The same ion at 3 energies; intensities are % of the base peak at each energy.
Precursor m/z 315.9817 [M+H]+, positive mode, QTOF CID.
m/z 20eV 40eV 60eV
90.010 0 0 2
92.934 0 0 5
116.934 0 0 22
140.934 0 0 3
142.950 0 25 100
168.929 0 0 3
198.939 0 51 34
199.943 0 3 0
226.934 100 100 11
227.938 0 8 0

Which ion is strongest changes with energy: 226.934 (C8H4BrO3+) at the low end, 142.950 (C5H4Br+) at the high end.
{"fragments": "226.934 C8H4BrO3+; 198.939 C7H4BrO2+; 142.950 C5H4Br+", "formula": "C11H10BrNO5", "smiles": "CC(NC(=O)c1cc(Br)c2c(c1)OCO2)C(=O)O"}
